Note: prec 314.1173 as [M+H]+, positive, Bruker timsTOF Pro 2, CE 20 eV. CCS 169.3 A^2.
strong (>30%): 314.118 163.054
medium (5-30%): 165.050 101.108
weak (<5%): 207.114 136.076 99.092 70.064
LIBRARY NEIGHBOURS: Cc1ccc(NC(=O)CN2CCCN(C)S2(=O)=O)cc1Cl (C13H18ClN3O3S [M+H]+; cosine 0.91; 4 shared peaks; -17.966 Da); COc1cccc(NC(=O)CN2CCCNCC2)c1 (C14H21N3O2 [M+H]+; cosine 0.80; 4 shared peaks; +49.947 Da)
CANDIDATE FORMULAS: C13H19N3O4S (+1.3 ppm), C11H21F2N3OS2 (+2.0 ppm), C14H15N7S (-3.0 ppm), C19H14F3N (+7.0 ppm), C15H17F2NO4 (-8.1 ppm); 47 CHNOPSFCl formulas within 10 ppm
FORMULA: C13H19N3O4S
FRAGMENTS: 207.114 C11H15N2O2+, 136.076 C8H10NO+, 101.108 C5H13N2+
SMILES: COc1ccc(NC(=O)CN2CCCN(C)S2(=O)=O)cc1
